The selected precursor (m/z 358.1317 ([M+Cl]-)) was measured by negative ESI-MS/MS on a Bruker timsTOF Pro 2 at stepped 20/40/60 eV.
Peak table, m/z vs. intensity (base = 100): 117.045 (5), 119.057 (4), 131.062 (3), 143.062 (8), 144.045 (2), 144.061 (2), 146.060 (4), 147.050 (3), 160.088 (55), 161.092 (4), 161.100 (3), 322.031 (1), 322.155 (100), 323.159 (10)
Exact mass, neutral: 323.1634. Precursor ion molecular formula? C19H21ClN3O2-. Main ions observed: 322.155 C19H20N3O2-; 160.088 C9H10N3-; 146.060 C9H8NO-; 143.062 C9H7N2-; 117.045 C7H5N2-. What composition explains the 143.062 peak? C9H7N2-. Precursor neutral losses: ClH (hydrogen chloride) to 322.155. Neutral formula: C19H21N3O2. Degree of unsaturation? 11. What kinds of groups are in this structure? amide; methoxy; benzene ring; imidazole. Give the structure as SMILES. COc1ccccc1CCC(=O)NC(C)c1nc2ccccc2[nH]1.
